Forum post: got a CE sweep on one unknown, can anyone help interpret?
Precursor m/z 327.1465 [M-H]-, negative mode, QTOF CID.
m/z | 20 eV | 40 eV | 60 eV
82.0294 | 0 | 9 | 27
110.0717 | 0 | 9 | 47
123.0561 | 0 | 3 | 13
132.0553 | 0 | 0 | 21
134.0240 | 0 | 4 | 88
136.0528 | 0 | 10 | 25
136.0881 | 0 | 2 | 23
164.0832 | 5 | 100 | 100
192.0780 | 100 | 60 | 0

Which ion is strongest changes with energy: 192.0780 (C9H10N3O2-) at the low end, 164.0832 (C8H10N3O-) at the high end.
1. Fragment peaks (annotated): 192.0780 C9H10N3O2-; 164.0832 C8H10N3O-; 136.0881 C7H10N3-; 136.0528 C6H6N3O-; 134.0240 C7H4NO2-; 132.0553 C7H6N3-; 123.0561 C6H7N2O-; 110.0717 C5H8N3-
2. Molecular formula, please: C17H20N4O3
3. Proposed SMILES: COc1ccc(N2CC(C(=O)Nc3c(C)n[nH]c3C)CC2=O)cc1
